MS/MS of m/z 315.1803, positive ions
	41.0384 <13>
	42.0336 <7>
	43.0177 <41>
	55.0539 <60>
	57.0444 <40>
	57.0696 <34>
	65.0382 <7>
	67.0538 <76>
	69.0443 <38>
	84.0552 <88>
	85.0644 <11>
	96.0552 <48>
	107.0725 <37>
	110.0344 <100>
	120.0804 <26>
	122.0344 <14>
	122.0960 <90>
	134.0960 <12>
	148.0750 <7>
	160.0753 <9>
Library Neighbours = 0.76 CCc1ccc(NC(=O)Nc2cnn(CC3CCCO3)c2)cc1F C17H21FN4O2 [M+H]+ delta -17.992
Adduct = [M+H]+
Formula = C17H22N4O2
Rdbe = 9
Smiles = Cc1ccc(NC(=O)Nc2cnn(C3CCOCC3)c2)cc1C
Instrument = Orbitrap ID-X
Collision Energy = NCE 60
